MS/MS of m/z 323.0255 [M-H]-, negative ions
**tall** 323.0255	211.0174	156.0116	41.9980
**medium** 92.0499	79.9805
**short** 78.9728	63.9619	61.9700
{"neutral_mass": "324.0335", "formula": "C14H13ClN2O3S", "fragments": "92.0499 C6H6N-, 79.9805 H2NO2S-, 41.9980 CNO-", "rdbe": "9", "groups": "amide; sulfonamide; benzene ring; aryl chloride", "name": "2-chloro-N-(4-sulfamoylbenzyl)benzamide", "smiles": "NS(=O)(=O)c1ccc(CNC(=O)c2ccccc2Cl)cc1", "instrument": "Orbitrap ID-X", "collision_energy": "NCE 20/45/60 merged"}
